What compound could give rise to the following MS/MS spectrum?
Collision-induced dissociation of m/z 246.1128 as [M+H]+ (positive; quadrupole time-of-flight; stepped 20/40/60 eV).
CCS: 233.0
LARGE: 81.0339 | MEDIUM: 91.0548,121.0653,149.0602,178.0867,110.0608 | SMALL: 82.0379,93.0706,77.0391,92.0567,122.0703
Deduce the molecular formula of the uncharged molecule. C14H15NO3. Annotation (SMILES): Cc1cccc(OCC(=O)NCc2ccco2)c1. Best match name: N-[(furan-2-yl)methyl]-2-(3-methylphenoxy)acetamide.
